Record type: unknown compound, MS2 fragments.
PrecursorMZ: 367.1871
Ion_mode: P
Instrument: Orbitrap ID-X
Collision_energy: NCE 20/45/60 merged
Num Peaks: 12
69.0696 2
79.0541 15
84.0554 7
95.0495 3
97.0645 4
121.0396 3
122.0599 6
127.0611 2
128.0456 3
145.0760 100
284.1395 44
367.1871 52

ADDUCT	[M+H]+
FORMULA	C19H22N6O2
SMILES	Cn1ncnc1C(=O)NC1CC(Cn2ccnc2-c2ccccc2)CC1O
